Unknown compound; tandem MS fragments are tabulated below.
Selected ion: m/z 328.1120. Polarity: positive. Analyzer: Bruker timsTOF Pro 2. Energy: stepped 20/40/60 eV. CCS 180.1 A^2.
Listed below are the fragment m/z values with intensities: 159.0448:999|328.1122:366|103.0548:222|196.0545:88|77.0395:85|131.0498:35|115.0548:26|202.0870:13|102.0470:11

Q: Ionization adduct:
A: [M+H]+
Q: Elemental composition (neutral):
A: C17H17N3O2S
Q: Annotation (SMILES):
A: Cc1c(C(=O)N2CCN(c3nccs3)CC2)oc2ccccc12
